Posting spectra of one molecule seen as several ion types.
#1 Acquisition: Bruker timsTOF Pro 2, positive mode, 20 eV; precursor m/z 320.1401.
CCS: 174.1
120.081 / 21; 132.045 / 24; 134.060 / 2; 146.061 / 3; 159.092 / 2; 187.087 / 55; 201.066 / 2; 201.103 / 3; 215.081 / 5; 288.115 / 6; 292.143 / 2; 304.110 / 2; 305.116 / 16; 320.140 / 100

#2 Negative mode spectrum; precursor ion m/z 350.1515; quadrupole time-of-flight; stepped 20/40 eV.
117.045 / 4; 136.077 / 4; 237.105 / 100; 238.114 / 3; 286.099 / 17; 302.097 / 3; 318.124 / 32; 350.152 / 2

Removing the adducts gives 351.1590 from 320.1401 as [M+H-CH3OH]+; 351.1588 from 350.1515 as [M-H]-.
{"formula": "C20H21N3O3", "fragments": "from the [M-H]- precursor, 318.124 C19H16N3O2-, 302.097 C18H12N3O2-, 286.099 C18H12N3O-, 136.077 C8H10NO-", "smiles": "COCc1cccc(NC(=O)c2cn(C)nc2-c2ccccc2OC)c1", "name": "N-[3-(methoxymethyl)phenyl]-3-(2-methoxyphenyl)-1-methyl-1H-pyrazole-4-carboxamide"}
